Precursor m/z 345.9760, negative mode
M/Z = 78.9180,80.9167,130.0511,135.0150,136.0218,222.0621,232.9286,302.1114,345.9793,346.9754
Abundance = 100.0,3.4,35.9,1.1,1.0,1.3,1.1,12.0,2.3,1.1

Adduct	[M-H]-
Formula	C12H14BrNO4S
Diagnostic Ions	78.9180 = bromide
Smiles	CC(C(=O)N1CCOCC1C(=O)O)c1ccc(Br)s1
Instrument	Bruker timsTOF Pro 2
Collision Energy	stepped 20/40/60 eV
Ccs	276.9
